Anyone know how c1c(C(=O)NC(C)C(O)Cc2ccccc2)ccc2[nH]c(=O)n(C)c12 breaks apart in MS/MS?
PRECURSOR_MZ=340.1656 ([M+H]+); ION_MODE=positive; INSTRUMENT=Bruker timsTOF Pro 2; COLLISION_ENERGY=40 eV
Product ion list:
91.055 46 C7H7+
119.061 45 C7H7N2+
131.086 61 C10H11+
147.056 372 C8H7N2O+
175.051 999 C9H7N2O2+
Ion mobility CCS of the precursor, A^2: 186.5
